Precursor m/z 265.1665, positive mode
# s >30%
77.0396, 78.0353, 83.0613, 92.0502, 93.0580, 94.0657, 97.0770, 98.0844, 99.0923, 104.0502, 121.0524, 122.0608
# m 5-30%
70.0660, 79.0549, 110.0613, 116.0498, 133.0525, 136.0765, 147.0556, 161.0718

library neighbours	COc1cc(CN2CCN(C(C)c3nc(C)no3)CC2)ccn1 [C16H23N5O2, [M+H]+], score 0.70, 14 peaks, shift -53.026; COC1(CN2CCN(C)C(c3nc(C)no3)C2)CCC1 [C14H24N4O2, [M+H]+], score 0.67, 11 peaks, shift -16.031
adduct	[M+H]+
candidate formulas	C13H20N4O2 (+2.3 ppm), C11H25N2O3P (-4.0 ppm), C13H28OS2 (+4.0 ppm); 7 CHNOPSFCl formulas within 10 ppm
formula	C13H20N4O2
fragments	98.0844 C5H10N2+; 94.0657 C6H8N+; 92.0502 C6H6N+
smiles	c1(OC)cc(CN2CCN(CC(N)=O)CC2)ccn1
instrument	Bruker timsTOF Pro 2
collision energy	60 eV
ccs	161.7
